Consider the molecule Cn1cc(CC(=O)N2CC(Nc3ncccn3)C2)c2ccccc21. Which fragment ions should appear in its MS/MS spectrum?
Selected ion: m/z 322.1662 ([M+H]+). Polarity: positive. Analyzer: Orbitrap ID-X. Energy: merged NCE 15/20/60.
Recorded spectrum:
+++ above 30% of base peak	322.1661 151.0977 144.0807 134.0711
+ below 5%	177.0773 108.0554 106.0397 97.0393
